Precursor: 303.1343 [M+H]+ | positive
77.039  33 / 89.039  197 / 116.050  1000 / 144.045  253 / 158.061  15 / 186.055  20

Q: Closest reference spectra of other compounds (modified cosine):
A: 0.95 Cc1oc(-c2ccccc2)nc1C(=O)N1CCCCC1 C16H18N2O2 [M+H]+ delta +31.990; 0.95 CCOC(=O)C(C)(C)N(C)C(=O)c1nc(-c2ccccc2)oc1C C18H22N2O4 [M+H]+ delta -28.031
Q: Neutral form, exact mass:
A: 302.1267
Q: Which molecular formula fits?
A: C16H18N2O4
Q: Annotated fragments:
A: 144.045 C9H6NO+, 116.050 C8H6N+, 77.039 C6H5+
Q: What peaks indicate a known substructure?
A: 77.039 = phenyl
Q: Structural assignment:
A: c1cccc(-c2nc(C(=O)NC(C)(CC)C(=O)O)c(C)o2)c1
Q: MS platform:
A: Bruker timsTOF Pro 2
Q: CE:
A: 60 eV
Q: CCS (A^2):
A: 172.6
